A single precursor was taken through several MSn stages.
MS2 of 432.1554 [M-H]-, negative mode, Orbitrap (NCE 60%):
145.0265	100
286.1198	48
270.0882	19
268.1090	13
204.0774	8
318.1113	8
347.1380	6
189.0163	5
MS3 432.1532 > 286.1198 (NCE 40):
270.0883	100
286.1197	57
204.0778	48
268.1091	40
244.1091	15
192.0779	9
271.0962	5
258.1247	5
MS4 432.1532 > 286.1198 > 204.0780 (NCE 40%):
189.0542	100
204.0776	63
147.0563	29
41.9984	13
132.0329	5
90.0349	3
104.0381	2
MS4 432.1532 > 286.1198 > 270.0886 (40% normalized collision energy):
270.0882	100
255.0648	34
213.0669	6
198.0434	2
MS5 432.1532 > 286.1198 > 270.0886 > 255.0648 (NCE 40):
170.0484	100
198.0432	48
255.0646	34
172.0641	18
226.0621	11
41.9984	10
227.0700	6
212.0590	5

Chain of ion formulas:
C22H21F3N3O3- -(C7H5F3)-> C15H16N3O3- -(C5H6O)-> C10H10N3O2-
C22H21F3N3O3- -(C7H5F3)-> C15H16N3O3- -(CH4)-> C14H12N3O3- -(CH3)-> C13H9N3O3-
Best-fit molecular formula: C22H22F3N3O3
Best-matching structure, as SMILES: Cn1c2c(c(=O)n(C)c1=O)C(c1ccc(C(F)(F)F)cc1)C1=C(CC(C)(C)CC1=O)N2
